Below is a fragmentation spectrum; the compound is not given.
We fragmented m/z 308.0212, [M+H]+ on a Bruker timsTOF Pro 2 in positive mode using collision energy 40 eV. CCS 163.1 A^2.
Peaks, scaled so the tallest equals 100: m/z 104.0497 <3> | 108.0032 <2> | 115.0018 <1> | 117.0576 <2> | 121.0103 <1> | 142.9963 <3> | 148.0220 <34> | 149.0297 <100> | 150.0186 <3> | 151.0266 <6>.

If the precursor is [M+H]+, then M = 308.0212 - 1.0073 = 307.0139 Da.
Only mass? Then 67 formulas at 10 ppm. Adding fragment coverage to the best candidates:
C10H7F2NO8 -0.2 ppm, 100%
C14H10FNO2S2 +0.7 ppm, 100%
C8H10ClN5O4S -0.9 ppm, 100%
C11H11F2NO3S2 -3.0 ppm, 100%
C13H9NO6S -3.7 ppm, 100%
Fragment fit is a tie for C14H10FNO2S2 and C10H7F2NO8. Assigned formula C14H10FNO2S2 (+0.7 ppm, RDBE 10).
So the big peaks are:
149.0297 C8H7NS+, loss of C6H4FO2S
148.0220 C8H6NS+, loss of C6H5FO2S
142.9963 C6H4FOS+, loss of C8H7NOS
The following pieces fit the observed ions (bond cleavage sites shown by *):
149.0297 *Cc1nc2ccccc2s1
148.0220 *Cc1nc2ccccc2s1
Correct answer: O=S(=O)(Cc1nc2ccccc2s1)c1ccc(F)cc1 with formula C14H10FNO2S2
